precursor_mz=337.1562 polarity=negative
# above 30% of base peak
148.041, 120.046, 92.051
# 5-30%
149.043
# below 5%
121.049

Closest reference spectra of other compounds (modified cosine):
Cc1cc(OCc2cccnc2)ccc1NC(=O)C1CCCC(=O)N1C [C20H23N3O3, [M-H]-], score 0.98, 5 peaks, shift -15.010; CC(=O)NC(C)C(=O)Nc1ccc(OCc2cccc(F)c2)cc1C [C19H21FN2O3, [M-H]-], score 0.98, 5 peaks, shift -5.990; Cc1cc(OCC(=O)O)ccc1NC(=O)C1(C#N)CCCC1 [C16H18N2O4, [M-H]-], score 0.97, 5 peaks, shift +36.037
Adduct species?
[M-H]-
What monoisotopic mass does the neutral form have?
338.1630
Possible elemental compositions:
C13H28ClN4O2P (-1.1 ppm), C20H22N2O3 (+1.3 ppm), C12H26N4O5S (+3.2 ppm), C20H22F4 (-6.8 ppm), C12H23FN4O6 (+9.8 ppm); 45 CHNOPSFCl formulas within 10 ppm
Which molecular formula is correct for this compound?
C20H22N2O3
Connectivity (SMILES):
Cc1cc(OC(C)c2ccccc2)ccc1NC(=O)C1CCC(=O)N1
MS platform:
Bruker timsTOF Pro 2
Energy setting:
60 eV
CCS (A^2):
194.4
